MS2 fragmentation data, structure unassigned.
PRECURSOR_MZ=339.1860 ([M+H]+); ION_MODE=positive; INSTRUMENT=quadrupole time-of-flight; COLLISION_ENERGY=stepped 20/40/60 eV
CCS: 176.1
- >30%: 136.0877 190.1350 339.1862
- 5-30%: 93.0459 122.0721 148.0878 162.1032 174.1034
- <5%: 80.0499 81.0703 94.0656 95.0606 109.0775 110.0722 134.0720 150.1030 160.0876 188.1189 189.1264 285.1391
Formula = C16H26N4O2S
Smiles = C1CCC1N(C1CCCN(c2nccc(C)n2)CC1)S(C)(=O)=O
